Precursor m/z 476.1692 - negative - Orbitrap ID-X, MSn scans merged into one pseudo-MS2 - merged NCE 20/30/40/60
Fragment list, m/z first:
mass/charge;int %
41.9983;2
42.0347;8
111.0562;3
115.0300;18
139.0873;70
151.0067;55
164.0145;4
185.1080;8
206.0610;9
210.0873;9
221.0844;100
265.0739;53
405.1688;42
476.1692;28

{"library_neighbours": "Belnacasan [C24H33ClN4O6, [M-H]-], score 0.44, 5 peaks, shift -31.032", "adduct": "[M-H]-", "candidate_formulas": "C20H29F6NO3S (-1.6 ppm), C22H27F4NO6 (-2.0 ppm), C14H29ClF5N5O5 (-2.6 ppm), C22H28ClN5O5 (-3.0 ppm), C18H32ClN7O2S2 (+3.6 ppm); 120 CHNOPSFCl formulas within 5 ppm", "formula": "C22H28ClN5O5", "fragments": "221.0844 C12H14ClN2-, 151.0067 C7H4ClN2-, 139.0873 C7H11N2O-", "diagnostic_ions": "41.9983 = cyanate", "rdbe": "11", "class": "Hybrid peptides", "smiles": "CC(C)(C)C(NC(=O)c1ccc(N)c(Cl)c1)C(=O)N1CCCC1C(=O)NC(C#N)CC(=O)O"}
